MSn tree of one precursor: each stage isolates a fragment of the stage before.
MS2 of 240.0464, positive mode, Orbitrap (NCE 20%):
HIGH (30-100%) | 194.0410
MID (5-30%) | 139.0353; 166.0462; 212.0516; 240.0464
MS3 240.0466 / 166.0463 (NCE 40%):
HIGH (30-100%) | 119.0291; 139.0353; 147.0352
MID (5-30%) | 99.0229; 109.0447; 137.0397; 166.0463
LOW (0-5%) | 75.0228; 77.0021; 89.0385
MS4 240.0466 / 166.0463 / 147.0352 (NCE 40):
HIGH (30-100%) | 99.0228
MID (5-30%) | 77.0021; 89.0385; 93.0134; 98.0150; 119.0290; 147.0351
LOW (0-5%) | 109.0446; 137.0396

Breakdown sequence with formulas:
C11H8F2NO3+, minus C2H2O3 gives C9H6F2N+
- PRECURSOR_TYPE: [M+H]+
- Give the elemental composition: C11H7F2NO3
- Which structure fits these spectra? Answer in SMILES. O=C(O)Cc1coc(-c2ccc(F)c(F)c2)n1
- Identify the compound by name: 2-[2-(3,4-difluorophenyl)-1,3-oxazol-4-yl]acetic acid
